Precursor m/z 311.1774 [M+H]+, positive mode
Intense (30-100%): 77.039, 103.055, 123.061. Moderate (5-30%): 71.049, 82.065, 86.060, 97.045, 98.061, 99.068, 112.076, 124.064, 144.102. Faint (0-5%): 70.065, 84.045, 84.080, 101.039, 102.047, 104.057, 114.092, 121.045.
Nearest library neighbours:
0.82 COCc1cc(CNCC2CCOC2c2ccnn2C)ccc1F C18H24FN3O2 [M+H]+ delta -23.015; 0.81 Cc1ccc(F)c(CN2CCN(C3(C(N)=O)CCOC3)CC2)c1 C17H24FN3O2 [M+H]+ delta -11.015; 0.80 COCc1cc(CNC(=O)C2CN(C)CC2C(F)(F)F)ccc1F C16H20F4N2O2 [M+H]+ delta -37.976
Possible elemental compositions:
C14H28FO4P (-2.6 ppm), C16H23FN2O3 (+2.7 ppm), C16H23F5 (-6.0 ppm), C9H26N8S2 (-6.6 ppm); 26 CHNOPSFCl formulas within 10 ppm
So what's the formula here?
C16H23FN2O3
Rings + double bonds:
6
Which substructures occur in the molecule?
amide, methoxy, tertiary amine, benzene ring, morpholine, aryl fluoride
Molecular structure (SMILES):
C1(COC)COCCN1CC(=O)NCc1ccc(C)c(F)c1
Can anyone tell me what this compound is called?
N-[(3-fluoro-4-methylphenyl)methyl]-2-[3-(methoxymethyl)morpholin-4-yl]acetamide
Which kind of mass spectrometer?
Bruker timsTOF Pro 2
Which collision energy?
60 eV
CCS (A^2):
175.9
